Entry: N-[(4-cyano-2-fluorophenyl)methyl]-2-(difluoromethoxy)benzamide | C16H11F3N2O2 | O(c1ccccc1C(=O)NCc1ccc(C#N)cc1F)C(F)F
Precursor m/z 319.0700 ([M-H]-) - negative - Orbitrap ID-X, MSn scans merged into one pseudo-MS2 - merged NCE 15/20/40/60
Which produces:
41.998:10[CNO-] 50.003:4 64.019:3 90.035:15[C6H4N-] 93.035:16[C6H5O-] 100.019:48[C7H2N-] 102.035:6[C7H4N-] 115.030:4 116.014:5[C7H2NO-] 118.030:98[C7H4NO-] 120.025:22[C7H3FN-] 127.030:4[C8H3N2-] 143.025:29 146.025:3[C8H4NO2-] 222.056:5[C14H8NO2-] 249.067:72[C15H9N2O2-] 251.063:4[C15H8FN2O-] 259.051:6[C16H7N2O2-] 269.073:100[C15H10FN2O2-] 319.070:5[C16H10F3N2O2-]
